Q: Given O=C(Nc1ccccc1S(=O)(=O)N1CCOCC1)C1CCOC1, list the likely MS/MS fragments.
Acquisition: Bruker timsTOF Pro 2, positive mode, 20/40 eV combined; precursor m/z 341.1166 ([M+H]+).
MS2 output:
256.046:58 255.114:28[C12H19N2O2S+] 255.056:112 254.048:999[C11H12NO4S+] 225.040:84 224.035:128 191.020:31 168.013:43 168.010:26 165.999:37 157.016:37 156.011:30[C6H6NO2S+] 108.045:52 99.042:79[C5H7O2+] 92.051:101[C3H10NS+] 88.075:175[C4H10NO+]
Collision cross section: 169.1
